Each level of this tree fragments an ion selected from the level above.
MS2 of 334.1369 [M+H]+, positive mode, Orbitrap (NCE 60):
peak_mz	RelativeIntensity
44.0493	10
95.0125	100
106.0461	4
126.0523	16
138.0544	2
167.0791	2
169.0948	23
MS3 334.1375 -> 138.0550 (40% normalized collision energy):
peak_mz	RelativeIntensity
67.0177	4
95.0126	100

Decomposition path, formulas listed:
C14H19F3N3O3+ -(C7H11F3N2O)-> C7H8NO2+
{"formula": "C14H18F3N3O3", "smiles": "CC(NC(=O)c1ccoc1)C(=O)N1CCN(CC(F)(F)F)CC1"}
